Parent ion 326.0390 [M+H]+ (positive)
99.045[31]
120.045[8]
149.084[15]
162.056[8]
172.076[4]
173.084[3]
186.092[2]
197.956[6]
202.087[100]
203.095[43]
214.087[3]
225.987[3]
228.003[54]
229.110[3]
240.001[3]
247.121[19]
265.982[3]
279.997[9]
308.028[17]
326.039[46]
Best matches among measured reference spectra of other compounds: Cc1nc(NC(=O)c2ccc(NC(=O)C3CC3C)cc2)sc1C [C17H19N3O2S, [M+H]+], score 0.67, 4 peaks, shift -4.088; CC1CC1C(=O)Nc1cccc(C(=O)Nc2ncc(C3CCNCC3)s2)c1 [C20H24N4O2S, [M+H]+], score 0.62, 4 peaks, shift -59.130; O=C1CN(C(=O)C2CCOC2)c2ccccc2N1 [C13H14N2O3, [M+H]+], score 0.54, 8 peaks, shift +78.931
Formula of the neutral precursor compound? C14H16BrNO3
Main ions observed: 247.121 C14H17NO3+, 228.003 C9H11BrNO+, 203.095 C12H13NO2+, 202.087 C12H12NO2+, 99.045 C5H7O2+
Candidate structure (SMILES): CC1CN(C(=O)C2CCOC2)c2cc(Br)ccc2O1
MS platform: Bruker timsTOF Pro 2
Energy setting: 20/40/60 eV combined
CCS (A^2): 163.1
